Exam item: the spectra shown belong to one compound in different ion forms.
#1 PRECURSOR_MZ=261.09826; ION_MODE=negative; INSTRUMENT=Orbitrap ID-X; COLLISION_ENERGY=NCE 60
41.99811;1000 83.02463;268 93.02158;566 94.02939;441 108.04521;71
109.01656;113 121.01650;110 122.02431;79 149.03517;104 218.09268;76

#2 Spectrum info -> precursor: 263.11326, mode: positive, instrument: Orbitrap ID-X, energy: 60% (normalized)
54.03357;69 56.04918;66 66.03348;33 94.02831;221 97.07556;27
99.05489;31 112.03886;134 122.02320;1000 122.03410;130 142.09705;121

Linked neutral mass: 262.1055 from 261.09826 as [M-H]-, 262.1060 from 263.11326 as [M+H]+
Question: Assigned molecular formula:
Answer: C12H14N4O3
Question: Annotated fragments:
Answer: from the [M-H]- precursor, 149.03517 C7H5N2O2-, 122.02431 C6H4NO2-, 94.02939 C5H4NO-, 83.02463 C3H3N2O-, 41.99811 CNO-
Question: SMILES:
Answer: O=C(c1ccc(=O)[nH]c1)N1CCN2C(=O)NCC2C1
